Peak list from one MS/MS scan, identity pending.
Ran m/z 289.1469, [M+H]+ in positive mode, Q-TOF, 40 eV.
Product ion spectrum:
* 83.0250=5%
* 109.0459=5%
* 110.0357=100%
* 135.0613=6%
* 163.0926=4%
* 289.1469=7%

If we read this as [M+H]+, the neutral should be 289.1469 - 1.0073 = 288.1396 Da.
Searched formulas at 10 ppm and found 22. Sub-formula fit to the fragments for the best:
C12H18F2N4O2 -0.6 ppm, 100%
C15H17FN4O +3.4 ppm, 100%
C12H21FN4OS -8.3 ppm, 100%
Equal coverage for C15H17FN4O and C12H18F2N4O2 in the MS/MS; the formula we report is C15H17FN4O (+3.4 ppm, RDBE 9).
Fragment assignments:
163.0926 C11H12F+, loss of C4H6N4O
135.0613 C9H8F+, loss of C6H10N4O
110.0357 C4H4N3O+, loss of C11H14FN
109.0459 C7H6F+, loss of C8H12N4O; fluorobenzyl
Everything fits c1ccc(F)c(C2CCN(C(=O)c3ncn(C)n3)CC2)c1, a C15H17FN4O molecule.
